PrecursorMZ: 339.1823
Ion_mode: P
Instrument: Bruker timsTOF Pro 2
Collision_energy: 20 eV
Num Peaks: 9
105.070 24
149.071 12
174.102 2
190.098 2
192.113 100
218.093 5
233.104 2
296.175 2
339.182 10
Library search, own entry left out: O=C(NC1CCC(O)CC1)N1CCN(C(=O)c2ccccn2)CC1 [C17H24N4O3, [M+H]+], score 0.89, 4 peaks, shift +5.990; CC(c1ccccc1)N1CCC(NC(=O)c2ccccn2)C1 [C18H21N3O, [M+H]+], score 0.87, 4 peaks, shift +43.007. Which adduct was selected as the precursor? [M+H]+. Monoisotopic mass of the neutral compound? 338.1743. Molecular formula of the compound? C19H22N4O2. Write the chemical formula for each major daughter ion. 218.093 C11H12N3O2+; 192.113 C10H14N3O+; 149.071 C8H9N2O+; 105.070 C8H9+. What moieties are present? amide, urea, benzene ring, pyridine, piperazine. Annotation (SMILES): Cc1ccccc1CNC(=O)N1CCN(C(=O)c2ccccn2)CC1.
